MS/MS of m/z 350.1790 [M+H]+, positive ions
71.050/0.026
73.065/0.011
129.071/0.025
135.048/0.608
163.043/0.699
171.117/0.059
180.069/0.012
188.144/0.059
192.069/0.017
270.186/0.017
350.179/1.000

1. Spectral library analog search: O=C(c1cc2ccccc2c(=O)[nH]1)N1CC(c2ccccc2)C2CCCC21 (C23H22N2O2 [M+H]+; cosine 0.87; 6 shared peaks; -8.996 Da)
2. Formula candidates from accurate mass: C19H27NO3S (+1.6 ppm), C14H28ClN5OS (+4.1 ppm), C19H24FNO4 (+8.0 ppm), C9H22F3N7O4 (+9.1 ppm); 39 CHNOPSFCl formulas within 10 ppm
3. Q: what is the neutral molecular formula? C19H27NO3S
4. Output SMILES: CC(C)(CS(C)(=O)=O)C(=O)N1CC(c2ccccc2)C2(CCC2)C1
5. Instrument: Bruker timsTOF Pro 2
6. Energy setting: 20 eV
7. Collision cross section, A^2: 183.1
